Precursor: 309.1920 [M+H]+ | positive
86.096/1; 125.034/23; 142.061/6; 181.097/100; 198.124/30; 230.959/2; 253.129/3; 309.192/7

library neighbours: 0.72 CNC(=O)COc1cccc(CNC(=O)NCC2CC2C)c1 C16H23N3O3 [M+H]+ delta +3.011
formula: C15H24N4O3
precursor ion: C15H25N4O3+
fragments: 198.124 C9H16N3O2+; 181.097 C9H13N2O2+; 142.061 C5H8N3O2+; 125.034 C5H5N2O2+
smiles: O=c1[nH]c(=O)c(CNC(=O)NCC2CCC2)cn1C(C)(C)C
instrument: Orbitrap ID-X
collision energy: 15% (normalized)
